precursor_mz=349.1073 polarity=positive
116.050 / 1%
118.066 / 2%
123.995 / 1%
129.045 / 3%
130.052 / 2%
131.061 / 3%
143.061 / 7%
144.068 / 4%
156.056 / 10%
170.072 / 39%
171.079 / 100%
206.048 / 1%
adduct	[M+H]+
neutral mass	348.0989
candidate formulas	C9H17ClN10OS (+1.2 ppm), C9H16F4N6O2S (+2.5 ppm), C16H17ClN4O3 (+3.2 ppm), C13H17FN2O8 (+9.0 ppm); 110 CHNOPSFCl formulas within 10 ppm
formula	C16H17ClN4O3
fragments	170.072 C10H8N3+; 156.056 C9H6N3+
rdbe	10
smiles	c1(Cl)ccc(-n2nc(C)cc2C)nc1C(=O)N1CCC(C(=O)O)C1
instrument	Bruker timsTOF Pro 2
collision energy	60 eV
